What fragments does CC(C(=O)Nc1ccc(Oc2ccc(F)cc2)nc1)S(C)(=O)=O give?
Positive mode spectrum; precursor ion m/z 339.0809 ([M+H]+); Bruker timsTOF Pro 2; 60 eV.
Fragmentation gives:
n,m/z (Th),Abundance
1,81.045,13
2,82.029,19
3,93.051,10
4,94.066,45
5,96.038,100
6,104.050,17
7,109.040,51
8,112.032,13
9,119.061,20
10,121.076,41
11,147.056,30
12,148.057,24
13,164.052,11
14,176.075,13
15,177.059,27
16,204.070,25
17,216.082,12
18,231.094,15
19,244.065,10
20,259.089,25
Collision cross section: 181.0
